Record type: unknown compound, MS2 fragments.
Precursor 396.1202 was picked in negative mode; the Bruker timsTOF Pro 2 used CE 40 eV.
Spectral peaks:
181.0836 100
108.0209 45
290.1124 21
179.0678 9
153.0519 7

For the [M-H]- case the neutral comes to 396.1202 + 1.0073 = 397.1275 Da.
Of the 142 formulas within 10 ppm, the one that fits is C18H21F2N3O3S (+0.8 ppm, RDBE 9).
Fragment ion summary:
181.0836 C11H11F2-, loss of C7H9N3O3S
179.0678 C11H9F2-, loss of C7H11N3O3S
153.0519 C9H7F2-, loss of C9H13N3O3S
108.0209 C4H2N3O-, loss of C14H18F2O2S
For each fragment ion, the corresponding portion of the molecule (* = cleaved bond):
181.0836 *C1(c2cc(F)cc(F)c2)CCCC1
179.0678 *C1(c2cc(F)cc(F)c2)CCCC1
108.0209 *C(=O)Nc1ccn(*)n1
So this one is 1-(3,5-difluorophenyl)-N-[1-(2-methanesulfonylethyl)-1H-pyrazol-3-yl]cyclopentane-1-carboxamide, C18H21F2N3O3S, with SMILES c1(F)cc(F)cc(C2(C(=O)Nc3ccn(CCS(C)(=O)=O)n3)CCCC2)c1.
